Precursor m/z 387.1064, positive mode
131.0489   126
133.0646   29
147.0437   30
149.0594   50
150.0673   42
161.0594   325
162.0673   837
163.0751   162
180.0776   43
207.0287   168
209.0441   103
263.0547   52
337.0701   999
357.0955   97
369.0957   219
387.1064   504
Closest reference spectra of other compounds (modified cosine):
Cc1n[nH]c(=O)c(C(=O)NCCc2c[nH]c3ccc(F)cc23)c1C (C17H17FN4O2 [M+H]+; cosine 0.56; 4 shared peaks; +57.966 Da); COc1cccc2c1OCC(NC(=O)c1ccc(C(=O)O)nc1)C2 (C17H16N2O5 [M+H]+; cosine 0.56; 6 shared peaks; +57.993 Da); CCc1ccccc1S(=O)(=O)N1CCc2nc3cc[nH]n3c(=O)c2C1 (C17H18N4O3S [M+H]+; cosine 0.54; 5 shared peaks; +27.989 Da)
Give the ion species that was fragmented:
[M+H]+
Formulas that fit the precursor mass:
C17H10N10O2 (+0.8 ppm), C14H27O6PS2 (+1.2 ppm), C24H16ClFN2 (+1.3 ppm), C12H19F5O8 (-2.3 ppm), C20H18O8 (-2.7 ppm); 87 CHNOPSFCl formulas within 5 ppm
Which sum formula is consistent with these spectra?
C20H18O8
MS2 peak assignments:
369.0957 C20H17O7+, 337.0701 C19H13O6+, 207.0287 C10H7O5+, 162.0673 C10H10O2+, 161.0594 C10H9O2+
What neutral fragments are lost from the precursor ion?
H2O (water) to 369.0957
Class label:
Lignans, neolignans and related compounds / Coumarinolignans
Notes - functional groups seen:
phenol, alcohol, methoxy, benzene ring
Give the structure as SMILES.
COc1cc(C2Oc3c(OC)cc4ccc(=O)oc4c3OC2CO)ccc1O
Record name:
Cleomiscosin A
Found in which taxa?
Hibiscus taiwanensis, Brucea javanica, Jatropha multifida and 9 more
Instrument:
Orbitrap ID-X
Which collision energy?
NCE 20
